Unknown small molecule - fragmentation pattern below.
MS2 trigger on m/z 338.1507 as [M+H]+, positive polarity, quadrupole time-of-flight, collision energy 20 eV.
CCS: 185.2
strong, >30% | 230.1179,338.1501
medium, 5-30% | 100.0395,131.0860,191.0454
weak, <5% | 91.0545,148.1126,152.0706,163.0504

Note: [M+H]+ assumed; M = 338.1507 - 1.0073 = 337.1434 Da.
Mass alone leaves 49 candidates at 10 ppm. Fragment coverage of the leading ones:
C16H20FN3O4 -1.1 ppm, 100%
C19H19N3O3 +2.3 ppm, 100%
C9H20FN9O2S -3.1 ppm, 97%
C13H20N7O2P +5.4 ppm, 100%
C16H23N3O3S -7.7 ppm, 100%
Equal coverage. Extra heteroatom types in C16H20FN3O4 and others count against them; C19H19N3O3 stands (+2.3 ppm, RDBE 12).
Fragment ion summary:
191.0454 C9H7N2O3+, loss of C10H13N
163.0504 C8H7N2O2+, loss of C11H13NO
148.1126 C10H14N+, loss of C9H6N2O3
131.0860 C10H11+, loss of C9H9N3O3
91.0545 C7H7+, loss of C12H13N3O3; benzyl/tropylium
Record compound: 3-[3-(furan-3-yl)-1,2,4-oxadiazol-5-yl]-1-(3-phenylpyrrolidin-1-yl)propan-1-one [C19H19N3O3] O=C(CCc1nc(-c2ccoc2)no1)N1CCC(c2ccccc2)C1
